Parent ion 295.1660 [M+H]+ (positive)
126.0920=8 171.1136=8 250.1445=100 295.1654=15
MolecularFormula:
C15H22N2O4
Which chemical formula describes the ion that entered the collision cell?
C15H23N2O4+
Observed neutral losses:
CH3NO (formamide (or NH3 + CO)) to 250.1445
RDBE:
6
Can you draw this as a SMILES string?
COc1cccc(OCCN2CCOC(C)C2C(N)=O)c1
Instrument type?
Bruker timsTOF Pro 2
Collision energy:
20 eV
Collision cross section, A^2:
169.6
